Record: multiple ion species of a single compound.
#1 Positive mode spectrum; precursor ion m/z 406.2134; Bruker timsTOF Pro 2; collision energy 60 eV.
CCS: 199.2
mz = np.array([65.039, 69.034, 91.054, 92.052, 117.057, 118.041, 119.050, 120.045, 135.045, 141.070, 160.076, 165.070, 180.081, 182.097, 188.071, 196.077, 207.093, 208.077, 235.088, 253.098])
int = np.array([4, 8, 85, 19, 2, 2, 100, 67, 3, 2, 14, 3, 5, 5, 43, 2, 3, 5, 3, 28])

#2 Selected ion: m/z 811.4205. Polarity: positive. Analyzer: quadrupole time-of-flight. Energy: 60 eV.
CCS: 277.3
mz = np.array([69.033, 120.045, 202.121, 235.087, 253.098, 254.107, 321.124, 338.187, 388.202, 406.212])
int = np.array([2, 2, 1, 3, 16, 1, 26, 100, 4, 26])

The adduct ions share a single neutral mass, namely 405.2061 from 406.2134 as [M+H]+, 405.2066 from 811.4205 as [2M+H]+.
Question: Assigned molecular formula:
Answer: C24H27N3O3
Question: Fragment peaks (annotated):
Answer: from the [M+H]+ precursor, 253.098 C15H13N2O2+, 188.071 C11H10NO2+, 120.045 C7H6NO+, 119.050 C8H7O+, 91.054 C7H7+
Question: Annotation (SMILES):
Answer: O=C(NCc1cccc(C(=O)N2CCCCC2)c1)c1cccc(NC(=O)C2CC2)c1
